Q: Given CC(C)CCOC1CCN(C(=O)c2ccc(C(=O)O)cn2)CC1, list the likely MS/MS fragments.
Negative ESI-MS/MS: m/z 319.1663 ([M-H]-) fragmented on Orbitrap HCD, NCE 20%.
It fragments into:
S (above 30% of base peak)	319.1659,122.0242,87.0810
M (5-30%)	187.0870
W (below 5%)	85.0654,275.1762,157.0766,94.0293
